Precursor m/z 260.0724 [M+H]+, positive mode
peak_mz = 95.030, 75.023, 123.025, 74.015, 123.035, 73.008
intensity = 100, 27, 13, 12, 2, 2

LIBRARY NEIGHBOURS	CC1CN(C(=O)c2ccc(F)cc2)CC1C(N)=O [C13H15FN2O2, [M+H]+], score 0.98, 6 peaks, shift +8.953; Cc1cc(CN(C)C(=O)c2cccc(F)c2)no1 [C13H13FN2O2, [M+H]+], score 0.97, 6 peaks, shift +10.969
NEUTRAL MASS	259.0645
CANDIDATE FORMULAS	C7H16ClFN3O2P (-0.6 ppm), C14H10FNO3 (+2.5 ppm), C12H7F2N5 (-7.1 ppm), C9H13N3O4S (+9.4 ppm); 29 CHNOPSFCl formulas within 10 ppm
FORMULA	C14H10FNO3
PRECURSOR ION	C14H11FNO3+
FRAGMENTS	123.025 C7H4FO+; 95.030 C6H4F+; 75.023 C6H3+; 74.015 C6H2+
NAME	4-(4-fluorobenzamido)benzoic acid
SMILES	c1cc(NC(=O)c2ccc(F)cc2)ccc1C(=O)O
INSTRUMENT	Bruker timsTOF Pro 2
COLLISION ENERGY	60 eV
CCS	158.8
